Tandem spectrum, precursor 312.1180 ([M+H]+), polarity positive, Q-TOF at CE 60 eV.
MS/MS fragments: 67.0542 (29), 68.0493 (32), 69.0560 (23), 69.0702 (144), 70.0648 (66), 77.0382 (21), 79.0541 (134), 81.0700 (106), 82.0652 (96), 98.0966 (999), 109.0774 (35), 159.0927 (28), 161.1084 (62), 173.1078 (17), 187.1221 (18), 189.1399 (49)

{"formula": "C14H18FN3O2S", "smiles": "CN(C1CCCNCC1)S(=O)(=O)c1cc(F)cc(C#N)c1"}
